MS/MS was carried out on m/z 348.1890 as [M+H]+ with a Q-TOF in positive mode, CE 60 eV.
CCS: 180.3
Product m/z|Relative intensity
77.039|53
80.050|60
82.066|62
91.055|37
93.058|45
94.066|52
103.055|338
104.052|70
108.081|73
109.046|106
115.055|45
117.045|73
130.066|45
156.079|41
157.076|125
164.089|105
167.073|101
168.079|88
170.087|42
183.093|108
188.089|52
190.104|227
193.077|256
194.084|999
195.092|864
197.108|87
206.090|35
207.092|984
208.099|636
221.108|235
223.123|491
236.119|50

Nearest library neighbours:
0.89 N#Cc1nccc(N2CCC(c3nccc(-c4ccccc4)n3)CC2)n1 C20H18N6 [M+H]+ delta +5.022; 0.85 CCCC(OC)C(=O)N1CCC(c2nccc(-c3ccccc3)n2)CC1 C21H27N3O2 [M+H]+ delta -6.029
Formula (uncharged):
C19H23F2N3O
Assign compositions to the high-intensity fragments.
223.123 C15H15N2+; 221.108 C15H13N2+; 208.099 C14H12N2+; 207.092 C14H11N2+; 195.092 C13H11N2+; 190.104 C9H14F2NO+; 157.076 C10H9N2+; 109.046 C4H7F2O+
Q: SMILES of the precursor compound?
FC(F)COCCN1CCC(c2nccc(-c3ccccc3)n2)CC1
